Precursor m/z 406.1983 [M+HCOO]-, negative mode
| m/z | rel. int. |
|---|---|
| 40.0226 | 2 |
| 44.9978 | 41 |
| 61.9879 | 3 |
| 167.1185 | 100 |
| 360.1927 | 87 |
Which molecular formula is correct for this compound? C19H27N3O4. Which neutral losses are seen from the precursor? CH2O2 (formic acid from the adduct) to 360.1927. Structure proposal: CCOc1cc(NC(=O)N2CCC(NC(=O)C3CC3)CC2)ccc1OC. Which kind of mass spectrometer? Orbitrap ID-X. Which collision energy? NCE 20%.
